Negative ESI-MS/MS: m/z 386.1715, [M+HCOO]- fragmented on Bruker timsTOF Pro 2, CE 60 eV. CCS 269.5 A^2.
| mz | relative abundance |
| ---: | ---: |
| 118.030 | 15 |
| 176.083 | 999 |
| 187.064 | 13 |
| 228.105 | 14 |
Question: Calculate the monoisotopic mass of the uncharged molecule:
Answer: 341.1739
Question: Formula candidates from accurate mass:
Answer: C19H23N3O3 (-1.9 ppm), C12H29ClN5O2P (-4.2 ppm), C12H28N3O6P (+5.1 ppm), C14H23N5O5 (+9.9 ppm); 43 CHNOPSFCl formulas within 10 ppm
Question: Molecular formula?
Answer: C19H23N3O3
Question: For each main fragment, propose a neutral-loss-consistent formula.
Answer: 176.083 C9H10N3O-
Question: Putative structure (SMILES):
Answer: CC(C)c1noc(C23CCCC2CN(C(=O)c2cccc(O)c2)C3)n1
Question: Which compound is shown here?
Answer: 3-[(3aS,6aS)-3a-[3-(propan-2-yl)-1,2,4-oxadiazol-5-yl]-octahydrocyclopenta[c]pyrrole-2-carbonyl]phenol
